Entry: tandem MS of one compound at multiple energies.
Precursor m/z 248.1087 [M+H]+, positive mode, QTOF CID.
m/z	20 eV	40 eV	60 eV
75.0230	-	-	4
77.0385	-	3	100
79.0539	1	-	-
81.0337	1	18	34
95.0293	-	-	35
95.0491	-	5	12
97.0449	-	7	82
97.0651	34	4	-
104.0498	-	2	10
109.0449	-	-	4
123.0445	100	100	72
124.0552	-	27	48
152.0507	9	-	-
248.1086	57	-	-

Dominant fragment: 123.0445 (C7H7O2+) at low energy, 77.0385 (C6H5+) at high energy.
FORMULA: C14H14FNO2
SMILES: Cc1ccc(NC(=O)c2cc(C)oc2C)c(F)c1
